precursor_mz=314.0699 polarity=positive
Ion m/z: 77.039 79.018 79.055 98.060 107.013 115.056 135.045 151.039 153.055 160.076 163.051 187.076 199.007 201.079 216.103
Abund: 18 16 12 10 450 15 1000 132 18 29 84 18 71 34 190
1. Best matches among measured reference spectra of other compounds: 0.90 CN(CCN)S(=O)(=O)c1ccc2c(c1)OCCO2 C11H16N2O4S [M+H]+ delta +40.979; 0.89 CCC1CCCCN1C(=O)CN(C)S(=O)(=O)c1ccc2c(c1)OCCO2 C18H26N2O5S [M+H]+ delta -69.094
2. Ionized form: [M+H]+
3. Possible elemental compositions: C13H13ClFN3O3 (-1.0 ppm), C13H15NO6S (+2.0 ppm), C10H14ClF2N3O4 (-4.7 ppm); 63 CHNOPSFCl formulas within 10 ppm
4. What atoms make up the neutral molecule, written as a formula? C13H15NO6S
5. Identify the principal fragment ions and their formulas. 199.007 C8H7O4S+; 135.045 C8H7O2+; 107.013 C6H3O2+
6. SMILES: O=C(O)C1CCN(S(=O)(=O)c2ccc3c(c2)OCCO3)C1
7. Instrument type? Bruker timsTOF Pro 2
8. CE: 40 eV
9. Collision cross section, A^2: 164.4
